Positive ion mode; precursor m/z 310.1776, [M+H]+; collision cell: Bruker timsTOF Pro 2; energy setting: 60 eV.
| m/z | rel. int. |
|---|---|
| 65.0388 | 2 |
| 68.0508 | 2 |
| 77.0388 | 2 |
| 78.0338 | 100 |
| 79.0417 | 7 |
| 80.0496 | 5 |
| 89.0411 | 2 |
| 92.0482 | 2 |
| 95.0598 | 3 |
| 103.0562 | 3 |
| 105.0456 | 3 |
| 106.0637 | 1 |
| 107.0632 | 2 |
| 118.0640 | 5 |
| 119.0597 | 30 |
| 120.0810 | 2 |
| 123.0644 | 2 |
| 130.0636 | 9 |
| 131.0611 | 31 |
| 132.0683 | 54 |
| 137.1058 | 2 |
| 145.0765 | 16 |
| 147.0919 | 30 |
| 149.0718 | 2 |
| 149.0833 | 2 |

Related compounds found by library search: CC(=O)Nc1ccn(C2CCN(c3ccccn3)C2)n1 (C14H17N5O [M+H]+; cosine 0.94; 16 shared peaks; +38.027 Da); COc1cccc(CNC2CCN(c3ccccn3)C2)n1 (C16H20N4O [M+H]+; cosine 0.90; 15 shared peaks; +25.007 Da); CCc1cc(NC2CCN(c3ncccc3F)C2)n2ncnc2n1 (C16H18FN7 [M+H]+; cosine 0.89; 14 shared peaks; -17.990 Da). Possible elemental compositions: C16H19N7 (+0.4 ppm), C13H20FN7O (-3.3 ppm), C13H25F2N3OS (+5.4 ppm), C12H27N3O4S (-6.2 ppm), C10H24ClN7O2 (+7.5 ppm); 21 CHNOPSFCl formulas within 10 ppm. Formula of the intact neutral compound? C16H19N7. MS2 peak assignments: 147.0919 C9H11N2+; 145.0765 C9H9N2+; 132.0683 C8H8N2+; 131.0611 C8H7N2+; 130.0636 C9H8N+; 119.0597 C7H7N2+; 79.0417 C5H5N+; 78.0338 C5H4N+. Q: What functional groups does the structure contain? pyridine, pyrrolidine, pyrimidine. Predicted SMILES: CCc1cc(NC2CCN(c3ccccn3)C2)n2ncnc2n1. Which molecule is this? N-{5-ethyl-[1,2,4]triazolo[1,5-a]pyrimidin-7-yl}-1-(pyridin-2-yl)pyrrolidin-3-amine.
